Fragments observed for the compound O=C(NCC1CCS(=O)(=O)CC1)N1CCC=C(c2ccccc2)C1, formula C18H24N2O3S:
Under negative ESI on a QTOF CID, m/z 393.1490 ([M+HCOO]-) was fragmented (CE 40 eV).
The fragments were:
63.962[0.02] 124.076[0.04] 131.084[0.03] 158.097[1.00] 160.043[0.03] 161.049[0.02] 162.060[0.07] 188.039[0.24]
CCS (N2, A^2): 209.0
